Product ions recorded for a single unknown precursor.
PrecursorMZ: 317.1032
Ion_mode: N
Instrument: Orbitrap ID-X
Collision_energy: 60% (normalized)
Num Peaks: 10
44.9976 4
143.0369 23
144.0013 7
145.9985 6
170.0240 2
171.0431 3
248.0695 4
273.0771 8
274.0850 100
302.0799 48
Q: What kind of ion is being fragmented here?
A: [M-H]-
Q: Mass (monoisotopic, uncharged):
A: 318.1117
Q: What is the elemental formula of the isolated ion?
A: C18H13N4O2-
Q: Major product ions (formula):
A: 302.0799 C17H10N4O2-; 273.0771 C16H9N4O-
Q: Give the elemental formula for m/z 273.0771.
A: C16H9N4O-
Q: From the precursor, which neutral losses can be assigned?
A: CH3 (a methyl radical) to 302.0799
Q: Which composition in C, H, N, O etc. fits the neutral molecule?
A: C18H14N4O2
Q: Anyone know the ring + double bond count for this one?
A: 14
Q: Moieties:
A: methoxy; benzene ring; pyrimidine
Q: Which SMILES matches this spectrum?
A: COc1cccc(-c2cc(=O)n3[nH]c(-c4ccccc4)nc3n2)c1
